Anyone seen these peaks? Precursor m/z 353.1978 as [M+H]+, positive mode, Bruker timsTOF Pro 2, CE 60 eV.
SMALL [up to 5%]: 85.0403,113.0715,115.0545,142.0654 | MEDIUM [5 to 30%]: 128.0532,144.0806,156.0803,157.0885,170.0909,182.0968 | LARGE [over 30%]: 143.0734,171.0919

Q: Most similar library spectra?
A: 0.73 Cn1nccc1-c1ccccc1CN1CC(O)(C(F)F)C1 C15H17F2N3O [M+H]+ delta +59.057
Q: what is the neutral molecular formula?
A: C20H24N4O2
Q: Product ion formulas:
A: 171.0919 C11H11N2+; 157.0885 C11H11N+; 156.0803 C11H10N+; 144.0806 C10H10N+; 143.0734 C10H9N+
Q: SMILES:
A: CCn1cc(OC2COCC2NCc2ccc3nc(C)ccc3c2)cn1
